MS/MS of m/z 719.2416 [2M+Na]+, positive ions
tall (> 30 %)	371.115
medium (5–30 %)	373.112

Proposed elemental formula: C16H20N4O3S. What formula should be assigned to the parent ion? C32H40N8NaO6S2+. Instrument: Bruker timsTOF Pro 2. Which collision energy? 40 eV. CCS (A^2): 255.6.
